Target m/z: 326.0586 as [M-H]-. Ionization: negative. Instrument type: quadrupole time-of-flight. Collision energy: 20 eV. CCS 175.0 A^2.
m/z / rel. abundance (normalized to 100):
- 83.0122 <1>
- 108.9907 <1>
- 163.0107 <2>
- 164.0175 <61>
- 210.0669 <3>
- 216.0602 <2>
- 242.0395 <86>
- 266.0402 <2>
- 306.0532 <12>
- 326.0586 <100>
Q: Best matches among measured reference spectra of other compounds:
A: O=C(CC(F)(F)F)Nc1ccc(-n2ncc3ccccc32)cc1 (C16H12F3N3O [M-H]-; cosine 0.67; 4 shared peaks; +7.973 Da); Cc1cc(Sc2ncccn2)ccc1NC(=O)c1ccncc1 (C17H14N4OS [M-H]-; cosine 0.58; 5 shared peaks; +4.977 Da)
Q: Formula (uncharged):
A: C14H12F3N3OS
Q: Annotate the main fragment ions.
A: 306.0532 C14H10F2N3OS-; 242.0395 C12H8N3OS-; 164.0175 C8H6NOS-
Q: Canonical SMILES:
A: Cc1cc(Sc2ncccn2)ccc1NC(=O)CC(F)(F)F
Q: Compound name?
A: 3,3,3-trifluoro-N-[2-methyl-4-(pyrimidin-2-ylsulfanyl)phenyl]propanamide
